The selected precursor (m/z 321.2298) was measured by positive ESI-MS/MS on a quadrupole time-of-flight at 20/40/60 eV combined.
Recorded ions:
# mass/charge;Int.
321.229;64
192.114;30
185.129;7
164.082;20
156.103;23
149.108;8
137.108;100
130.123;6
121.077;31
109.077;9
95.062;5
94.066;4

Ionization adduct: [M+H]+. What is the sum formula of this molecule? C17H28N4O2. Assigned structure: CC1CN(C(=O)NCc2c(C3CCC3)cnn2C)CC1(C)CO.
